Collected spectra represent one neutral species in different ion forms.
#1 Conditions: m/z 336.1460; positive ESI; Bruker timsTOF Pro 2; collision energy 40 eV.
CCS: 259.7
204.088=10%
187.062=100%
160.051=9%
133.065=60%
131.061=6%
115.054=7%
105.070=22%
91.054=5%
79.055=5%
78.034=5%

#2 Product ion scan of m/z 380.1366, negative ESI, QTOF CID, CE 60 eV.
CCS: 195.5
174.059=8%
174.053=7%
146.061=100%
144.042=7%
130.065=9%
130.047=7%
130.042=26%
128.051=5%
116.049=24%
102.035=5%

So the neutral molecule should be 335.1387 from 336.1460 as [M+H]+, 335.1384 from 380.1366 as [M+HCOO]-.
MolecularFormula: C18H17N5O2. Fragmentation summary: from the [M+HCOO]- precursor, 146.061 C9H8NO-; 130.065 C9H8N-; 128.051 C9H6N-; 116.049 C8H6N-; 102.035 C7H4N-. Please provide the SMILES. C1c2ccccc2C(NC(=O)Nc2cnn(-c3ccccn3)c2)C1O.
